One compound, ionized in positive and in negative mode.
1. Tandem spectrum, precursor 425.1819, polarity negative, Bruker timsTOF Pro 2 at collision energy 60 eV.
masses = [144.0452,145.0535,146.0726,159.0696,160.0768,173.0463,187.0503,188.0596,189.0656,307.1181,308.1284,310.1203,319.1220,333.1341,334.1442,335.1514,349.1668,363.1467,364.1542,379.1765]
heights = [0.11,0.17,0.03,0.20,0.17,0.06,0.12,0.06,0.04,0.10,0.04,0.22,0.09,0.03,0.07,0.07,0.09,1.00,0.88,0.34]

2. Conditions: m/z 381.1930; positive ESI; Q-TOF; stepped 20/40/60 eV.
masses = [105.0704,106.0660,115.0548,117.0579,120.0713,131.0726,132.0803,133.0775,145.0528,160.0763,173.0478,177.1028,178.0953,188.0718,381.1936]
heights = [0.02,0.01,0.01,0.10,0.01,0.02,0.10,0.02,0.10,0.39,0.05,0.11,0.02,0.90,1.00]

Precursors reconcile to 380.1837 from 425.1819 as [M+HCOO]-, 380.1857 from 381.1930 as [M+H]+.
{"formula": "C21H24N4O3", "fragments": "from the [M+HCOO]- precursor, 379.1765 C21H23N4O3-; 363.1467 C20H19N4O3-; 310.1203 C17H16N3O3-; 187.0503 C10H7N2O2-; 160.0768 C10H10NO-", "smiles": "CC1(C)C(=O)Nc2cc(C(=O)NCc3cccc(N4CCOCC4)n3)ccc21"}
